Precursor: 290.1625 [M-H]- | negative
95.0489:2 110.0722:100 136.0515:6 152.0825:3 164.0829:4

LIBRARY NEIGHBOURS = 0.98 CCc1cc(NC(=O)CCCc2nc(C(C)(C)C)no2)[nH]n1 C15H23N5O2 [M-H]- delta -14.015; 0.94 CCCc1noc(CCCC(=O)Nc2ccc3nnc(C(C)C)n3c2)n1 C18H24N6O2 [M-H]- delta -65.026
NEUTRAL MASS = 291.1695
FORMULA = C14H21N5O2
FRAGMENTS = 164.0829 C8H10N3O-; 136.0515 C6H6N3O-; 110.0722 C5H8N3-
GROUPS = amide; pyrazole
SMILES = CCCc1noc(CCCC(=O)Nc2cc(CC)n[nH]2)n1
NAME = N-(3-ethyl-1H-pyrazol-5-yl)-4-(3-propyl-1,2,4-oxadiazol-5-yl)butanamide
INSTRUMENT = Bruker timsTOF Pro 2
COLLISION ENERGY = 40 eV
CCS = 182.5
